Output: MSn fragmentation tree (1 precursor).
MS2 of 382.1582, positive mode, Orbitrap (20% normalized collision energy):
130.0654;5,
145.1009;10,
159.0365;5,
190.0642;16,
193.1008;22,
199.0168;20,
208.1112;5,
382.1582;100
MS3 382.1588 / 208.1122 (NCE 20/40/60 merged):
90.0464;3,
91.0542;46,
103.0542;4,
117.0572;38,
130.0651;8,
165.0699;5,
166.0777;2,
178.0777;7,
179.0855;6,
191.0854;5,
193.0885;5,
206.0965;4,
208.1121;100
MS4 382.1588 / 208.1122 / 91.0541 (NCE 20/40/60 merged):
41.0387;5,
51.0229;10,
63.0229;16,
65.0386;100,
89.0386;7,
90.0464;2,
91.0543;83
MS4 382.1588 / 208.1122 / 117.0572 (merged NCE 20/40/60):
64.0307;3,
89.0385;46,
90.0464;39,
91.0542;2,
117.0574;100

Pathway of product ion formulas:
C21H24N3O2S+, minus C6H10N2O2S gives C15H14N+, minus C8H7N gives C7H7+
C21H24N3O2S+, minus C6H10N2O2S gives C15H14N+, minus C7H7 gives C8H7N+
Note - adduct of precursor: [M+H]+. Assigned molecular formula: C21H23N3O2S. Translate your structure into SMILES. CC(C)n1cnc(S(=O)(=O)N2Cc3ccccc3C(c3ccccc3)C2)c1.
